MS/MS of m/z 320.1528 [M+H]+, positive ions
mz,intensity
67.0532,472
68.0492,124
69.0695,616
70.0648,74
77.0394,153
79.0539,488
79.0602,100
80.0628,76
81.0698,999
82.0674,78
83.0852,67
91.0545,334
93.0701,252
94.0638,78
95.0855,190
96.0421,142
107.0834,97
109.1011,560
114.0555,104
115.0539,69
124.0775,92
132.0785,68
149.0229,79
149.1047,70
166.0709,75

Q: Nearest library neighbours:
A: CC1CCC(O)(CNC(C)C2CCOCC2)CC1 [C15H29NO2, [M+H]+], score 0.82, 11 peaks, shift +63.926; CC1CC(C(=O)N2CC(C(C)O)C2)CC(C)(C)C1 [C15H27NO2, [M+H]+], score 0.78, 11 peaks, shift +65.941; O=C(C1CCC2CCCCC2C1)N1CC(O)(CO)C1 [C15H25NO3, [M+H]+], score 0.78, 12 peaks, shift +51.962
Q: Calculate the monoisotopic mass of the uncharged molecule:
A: 319.1453
Q: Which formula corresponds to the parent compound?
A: C14H25NO5S
Q: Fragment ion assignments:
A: 109.1011 C8H13+, 81.0698 C6H9+, 69.0695 C5H9+
Q: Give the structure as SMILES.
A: COC1CS(=O)(=O)CC1NC(=O)C1CC(C)(C)OC1(C)C
Q: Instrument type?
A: Bruker timsTOF Pro 2
Q: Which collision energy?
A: 60 eV
Q: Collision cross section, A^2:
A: 171.4
